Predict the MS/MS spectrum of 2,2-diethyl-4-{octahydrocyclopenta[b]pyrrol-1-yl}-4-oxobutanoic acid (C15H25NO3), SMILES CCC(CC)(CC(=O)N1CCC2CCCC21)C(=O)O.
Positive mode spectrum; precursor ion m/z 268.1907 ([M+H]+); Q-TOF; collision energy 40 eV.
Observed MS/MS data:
67.055 = 8% C5H7+
81.070 = 10% C6H9+
83.086 = 3% C6H11+
86.097 = 3%
91.055 = 3% C7H7+
93.070 = 15% C7H9+
95.086 = 100% C7H11+
109.065 = 10% C7H9O+
110.097 = 8% C7H12N+
111.081 = 2% C7H11O+
112.113 = 3% C7H14N+
120.081 = 2% C8H10N+
128.107 = 3% C7H14NO+
138.092 = 79% C8H12NO+
156.102 = 13% C8H14NO2+
222.185 = 9% C14H24NO+
Collision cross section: 161.5
